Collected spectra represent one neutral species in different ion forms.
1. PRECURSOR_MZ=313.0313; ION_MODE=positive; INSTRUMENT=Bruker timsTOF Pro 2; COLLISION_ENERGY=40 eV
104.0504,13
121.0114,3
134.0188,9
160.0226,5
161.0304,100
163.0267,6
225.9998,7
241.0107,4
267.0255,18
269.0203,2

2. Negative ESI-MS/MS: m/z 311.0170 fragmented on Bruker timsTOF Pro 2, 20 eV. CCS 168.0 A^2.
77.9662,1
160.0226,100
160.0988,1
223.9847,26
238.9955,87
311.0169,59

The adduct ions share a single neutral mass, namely 312.0240 from 313.0313 as [M+H]+; 312.0243 from 311.0170 as [M-H]-.
{"formula": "C12H12N2O4S2", "fragments": "from the [M+H]+ precursor, 267.0255 C11H11N2O2S2+, 241.0107 C9H9N2O2S2+, 225.9998 C9H8NO2S2+, 161.0304 C9H7NS+, 160.0226 C9H6NS+", "smiles": "CC(NS(=O)(=O)c1csc(-c2ccccc2)n1)C(=O)O", "name": "(2R)-2-(2-phenyl-1,3-thiazole-4-sulfonamido)propanoic acid"}
